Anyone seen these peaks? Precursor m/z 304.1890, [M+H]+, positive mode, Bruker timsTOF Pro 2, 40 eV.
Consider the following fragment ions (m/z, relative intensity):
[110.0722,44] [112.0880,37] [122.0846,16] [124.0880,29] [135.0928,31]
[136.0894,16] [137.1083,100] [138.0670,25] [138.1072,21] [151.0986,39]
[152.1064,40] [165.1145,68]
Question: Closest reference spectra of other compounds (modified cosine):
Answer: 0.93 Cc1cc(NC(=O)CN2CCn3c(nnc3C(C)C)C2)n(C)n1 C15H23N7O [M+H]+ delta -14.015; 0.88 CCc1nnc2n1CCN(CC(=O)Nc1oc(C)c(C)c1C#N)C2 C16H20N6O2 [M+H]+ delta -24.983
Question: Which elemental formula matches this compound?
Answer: C14H21N7O
Question: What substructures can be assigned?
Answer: amide, tertiary amine, pyrazole
Question: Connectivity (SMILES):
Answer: c12nnc(CC)n1CCN(CC(=O)Nc1cc(C)nn1C)C2
Question: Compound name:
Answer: N-(1,3-dimethyl-1H-pyrazol-5-yl)-2-{3-ethyl-5H,6H,7H,8H-[1,2,4]triazolo[4,3-a]pyrazin-7-yl}acetamide
